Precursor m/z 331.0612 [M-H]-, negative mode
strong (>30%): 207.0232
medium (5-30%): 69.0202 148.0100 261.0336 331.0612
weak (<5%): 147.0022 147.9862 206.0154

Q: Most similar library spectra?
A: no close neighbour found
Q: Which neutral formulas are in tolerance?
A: C20H12O5 (0.0 ppm), C12H13F5O5 (+0.5 ppm), C10H10F2N6O5 (+1.2 ppm), C12H16N2O7S (+2.0 ppm), C13H12N6O3S (-2.1 ppm); 51 CHNOPSFCl formulas within 5 ppm
Q: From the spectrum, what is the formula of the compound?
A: C13H12N6O3S
Q: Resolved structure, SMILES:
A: COC(=O)c1ccc2nc(NC(=O)CCn3cnnn3)sc2c1
Q: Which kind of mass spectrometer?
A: Orbitrap ID-X, MSn scans merged into one pseudo-MS2
Q: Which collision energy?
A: merged NCE 20/30/40/60
